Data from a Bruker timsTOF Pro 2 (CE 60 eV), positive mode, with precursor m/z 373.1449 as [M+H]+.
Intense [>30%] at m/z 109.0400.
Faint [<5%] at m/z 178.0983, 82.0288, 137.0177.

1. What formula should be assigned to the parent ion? C17H21N6O2S+
2. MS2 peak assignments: 178.0983 C9H12N3O+; 109.0400 C5H5N2O+
3. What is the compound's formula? C17H20N6O2S
4. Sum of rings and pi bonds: 11
5. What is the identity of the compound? 1-methyl-N-(1-{[3-(thiophen-3-yl)-1,2,4-oxadiazol-5-yl]methyl}piperidin-4-yl)-1H-pyrazole-4-carboxamide
6. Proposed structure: C(=O)(NC1CCN(Cc2nc(-c3ccsc3)no2)CC1)c1cnn(C)c1
